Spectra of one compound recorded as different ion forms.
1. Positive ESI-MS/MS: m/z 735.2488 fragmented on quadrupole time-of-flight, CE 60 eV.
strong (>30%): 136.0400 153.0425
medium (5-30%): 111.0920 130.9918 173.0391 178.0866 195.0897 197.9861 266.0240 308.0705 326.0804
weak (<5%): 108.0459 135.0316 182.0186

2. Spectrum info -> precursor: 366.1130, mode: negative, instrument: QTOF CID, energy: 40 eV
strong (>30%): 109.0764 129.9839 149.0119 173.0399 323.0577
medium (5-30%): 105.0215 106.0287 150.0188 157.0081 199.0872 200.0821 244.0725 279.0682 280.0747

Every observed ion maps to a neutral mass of 367.1208 from 735.2488 as [2M+H]+; 367.1203 from 366.1130 as [M-H]-.
Q: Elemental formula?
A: C16H21N3O5S
Q: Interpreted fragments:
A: from the [M-H]- precursor, 323.0577 C13H13N3O5S-, 149.0119 C7H3NO3-, 129.9839 C3H2N2O2S-, 109.0764 C6H9N2-, 106.0287 C6H4NO-
Q: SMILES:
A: CC(C)Oc1ccc(C(=O)O)cc1NS(=O)(=O)c1cnn(C(C)C)c1
